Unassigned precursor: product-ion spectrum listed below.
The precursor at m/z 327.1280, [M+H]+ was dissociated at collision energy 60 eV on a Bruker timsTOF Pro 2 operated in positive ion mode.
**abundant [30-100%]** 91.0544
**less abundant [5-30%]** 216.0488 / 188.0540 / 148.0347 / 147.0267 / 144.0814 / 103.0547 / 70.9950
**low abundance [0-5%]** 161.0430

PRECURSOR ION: C17H19N4OS+
DIAGNOSTIC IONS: 91.0544 = benzyl/tropylium
FORMULA: C17H18N4OS
GROUPS: amide, benzene ring, imidazole, thiazole
SMILES: Cc1nc(Cc2ccccc2)sc1C(=O)NCCn1ccnc1
